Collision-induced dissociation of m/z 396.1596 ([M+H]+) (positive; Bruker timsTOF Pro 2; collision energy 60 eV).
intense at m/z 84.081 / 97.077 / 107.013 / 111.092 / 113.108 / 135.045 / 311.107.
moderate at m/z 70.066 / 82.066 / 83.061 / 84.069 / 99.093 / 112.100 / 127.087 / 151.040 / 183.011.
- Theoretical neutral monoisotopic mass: 395.1515
- Formula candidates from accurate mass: C10H27ClFN7O4S (+1.4 ppm), C18H25N3O5S (+2.1 ppm), C16H27F2N3O2S2 (+2.7 ppm), C21H27F2NS2 (-7.5 ppm), C14H27ClN5O4P (+8.6 ppm); 115 CHNOPSFCl formulas within 10 ppm
- State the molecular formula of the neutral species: C18H25N3O5S
- Formula, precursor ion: C18H26N3O5S+
- Give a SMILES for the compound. C=CCNC(=O)C(C)N1CCN(S(=O)(=O)c2ccc3c(c2)OCCO3)CC1
- Annotated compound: 2-[4-(2,3-dihydro-1,4-benzodioxine-6-sulfonyl)piperazin-1-yl]-N-(prop-2-en-1-yl)propanamide
